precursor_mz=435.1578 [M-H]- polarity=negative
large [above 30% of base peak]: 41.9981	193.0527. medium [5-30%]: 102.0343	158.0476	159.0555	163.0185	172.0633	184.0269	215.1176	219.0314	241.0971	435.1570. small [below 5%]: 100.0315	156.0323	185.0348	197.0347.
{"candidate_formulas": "C15H33ClN2O8S (+1.1 ppm), C13H32N4O8S2 (-2.5 ppm), C24H25ClN4O2 (-3.5 ppm), C13H28F3N6O3PS (+4.0 ppm), C16H27Cl2FN8O (-4.2 ppm); 103 CHNOPSFCl formulas within 5 ppm", "formula": "C24H25ClN4O2", "precursor_ion": "C24H24ClN4O2-", "class": "Benzodiazines", "smiles": "c12cc(Cl)ccc1[nH]cc2CCNC(=O)Cc1nn(CC(C)C)c(=O)c2ccccc12", "instrument": "Orbitrap ID-X, MSn scans merged into one pseudo-MS2", "collision_energy": "merged NCE 20/30/40/60"}
